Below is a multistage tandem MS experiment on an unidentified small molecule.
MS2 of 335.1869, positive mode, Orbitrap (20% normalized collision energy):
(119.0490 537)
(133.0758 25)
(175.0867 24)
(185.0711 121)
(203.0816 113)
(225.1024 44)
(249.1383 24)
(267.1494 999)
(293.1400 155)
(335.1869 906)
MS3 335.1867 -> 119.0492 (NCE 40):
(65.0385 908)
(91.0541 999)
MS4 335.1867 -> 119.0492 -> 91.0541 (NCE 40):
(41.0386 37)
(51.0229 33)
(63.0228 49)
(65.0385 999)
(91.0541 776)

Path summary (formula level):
C20H23N4O+ -(C12H16N4)-> C8H7O+ -(CO)-> C7H7+
1. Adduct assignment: [M+H]+
2. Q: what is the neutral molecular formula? C20H22N4O
3. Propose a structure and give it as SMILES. CC(C)N(Cc1ccccn1)C(=O)c1cccc(Cn2ccnc2)c1
